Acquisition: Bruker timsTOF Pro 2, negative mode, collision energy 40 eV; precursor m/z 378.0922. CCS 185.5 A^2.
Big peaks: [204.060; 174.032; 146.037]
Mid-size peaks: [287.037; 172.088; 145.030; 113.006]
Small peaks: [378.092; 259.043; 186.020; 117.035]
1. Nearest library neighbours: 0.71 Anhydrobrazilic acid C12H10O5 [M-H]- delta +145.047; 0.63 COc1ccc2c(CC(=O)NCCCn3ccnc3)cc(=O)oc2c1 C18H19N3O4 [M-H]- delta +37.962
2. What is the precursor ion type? [M-H]-
3. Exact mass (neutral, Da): 379.0991
4. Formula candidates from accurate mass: C20H17N3O3S (+1.1 ppm), C10H23FN3O7PS (+4.3 ppm), C13H22N3O6PS (+7.3 ppm), C17H13N7O4 (-9.0 ppm); 139 CHNOPSFCl formulas within 10 ppm
5. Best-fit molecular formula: C20H17N3O3S
6. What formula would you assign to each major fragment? 287.037 C13H9N3O3S-, 204.060 C10H10N3S-, 172.088 C10H10N3-, 145.030 C9H5O2-
7. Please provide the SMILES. Cc1nnc(SCc2cc(=O)oc3cc(O)ccc23)n1Cc1ccccc1
